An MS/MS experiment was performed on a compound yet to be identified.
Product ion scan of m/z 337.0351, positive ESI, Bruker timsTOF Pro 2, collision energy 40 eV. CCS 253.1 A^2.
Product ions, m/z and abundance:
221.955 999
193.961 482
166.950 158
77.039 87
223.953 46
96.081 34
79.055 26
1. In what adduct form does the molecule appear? [M+H]+
2. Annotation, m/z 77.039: C6H5+
3. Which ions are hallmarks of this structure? 77.039 = phenyl
4. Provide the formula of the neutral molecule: C15H14BrFN2O
5. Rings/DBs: 9
6. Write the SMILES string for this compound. c1c(Br)ccc2cc(C(=O)N3CC(F)(C4CC4)C3)[nH]c12
